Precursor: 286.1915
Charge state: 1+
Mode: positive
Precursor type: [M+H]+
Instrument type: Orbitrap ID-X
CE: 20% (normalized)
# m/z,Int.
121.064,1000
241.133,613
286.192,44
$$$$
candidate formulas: C17H23N3O (+0.4 ppm), C9H25ClFN7 (-0.6 ppm), C7H21F2N9O (+1.8 ppm), C14H24FN3O2 (-3.6 ppm), C12H23F4N3 (+5.0 ppm)
formula: C17H23N3O
fragments: 241.133 C15H17N2O+; 121.064 C8H9O+
smiles: COc1ccc(CN(CCN(C)C)c2ccccn2)cc1
name: Mepyramine
